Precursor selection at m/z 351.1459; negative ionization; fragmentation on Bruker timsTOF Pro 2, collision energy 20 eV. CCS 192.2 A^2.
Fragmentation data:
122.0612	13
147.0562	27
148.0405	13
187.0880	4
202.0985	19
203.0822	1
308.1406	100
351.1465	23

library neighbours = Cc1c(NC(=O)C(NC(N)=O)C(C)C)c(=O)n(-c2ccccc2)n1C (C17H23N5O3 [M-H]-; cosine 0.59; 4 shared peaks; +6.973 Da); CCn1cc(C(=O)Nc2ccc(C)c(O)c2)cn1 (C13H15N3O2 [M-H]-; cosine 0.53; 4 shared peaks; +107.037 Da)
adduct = [M-H]-
neutral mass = 352.1535
candidate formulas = C19H20N4O3 (-1.0 ppm), C19H23ClF2N2 (+4.0 ppm), C11H21FN6O6 (+7.1 ppm), C14H26F2N4S2 (-10.0 ppm); 60 CHNOPSFCl formulas within 10 ppm
formula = C19H20N4O3
fragments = 202.0985 C11H12N3O-; 187.0880 C11H11N2O-; 147.0562 C8H7N2O-
smiles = c1(C)ccc2oc(NCC(O)CNc3nc4cc(C)ccc4o3)nc2c1
